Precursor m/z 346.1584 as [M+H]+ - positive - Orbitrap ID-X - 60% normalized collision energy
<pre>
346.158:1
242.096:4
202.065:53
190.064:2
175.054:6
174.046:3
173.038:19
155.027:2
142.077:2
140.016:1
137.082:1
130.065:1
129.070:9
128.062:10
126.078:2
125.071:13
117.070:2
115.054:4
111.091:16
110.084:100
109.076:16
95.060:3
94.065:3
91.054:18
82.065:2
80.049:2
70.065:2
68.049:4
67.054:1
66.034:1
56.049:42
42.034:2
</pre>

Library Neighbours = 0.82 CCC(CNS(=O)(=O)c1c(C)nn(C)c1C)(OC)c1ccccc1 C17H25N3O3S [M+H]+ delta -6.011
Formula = C18H23N3O2S
Fragments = 202.065 C7H12N3O2S+; 173.038 C6H9N2O2S+; 110.084 C6H10N2+; 91.054 C7H7+; 56.049 C3H6N+
Rdbe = 9
Smiles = c1ccccc1C1CC2(C1)CN(S(=O)(=O)c1c(C)nn(C)c1C)C2
Name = 6-phenyl-2-[(1,3,5-trimethyl-1H-pyrazol-4-yl)sulfonyl]-2-azaspiro[3.3]heptane
